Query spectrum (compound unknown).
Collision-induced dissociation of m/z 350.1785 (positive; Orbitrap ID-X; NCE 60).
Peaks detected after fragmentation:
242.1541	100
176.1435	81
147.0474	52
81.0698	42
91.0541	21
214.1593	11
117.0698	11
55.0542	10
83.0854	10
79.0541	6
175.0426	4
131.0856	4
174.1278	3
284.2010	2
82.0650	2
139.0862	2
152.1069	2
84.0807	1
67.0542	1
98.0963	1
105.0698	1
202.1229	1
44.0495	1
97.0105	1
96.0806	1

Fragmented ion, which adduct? [M+H]+
What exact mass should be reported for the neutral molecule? 349.1712
Which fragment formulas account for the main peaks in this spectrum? 242.1541 C16H20NO+; 214.1593 C15H20N+; 176.1435 C12H18N+; 147.0474 C6H11O2S+; 117.0698 C9H9+; 91.0541 C7H7+; 81.0698 C6H9+; 55.0542 C4H7+
Annotate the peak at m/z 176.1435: C12H18N+
Are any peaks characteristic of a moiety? 91.0541 = benzyl/tropylium
State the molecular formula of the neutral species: C19H27NO3S
Proposed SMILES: O=C(CC1CCCS(=O)(=O)C1)N1CCC(Cc2ccccc2)CC1
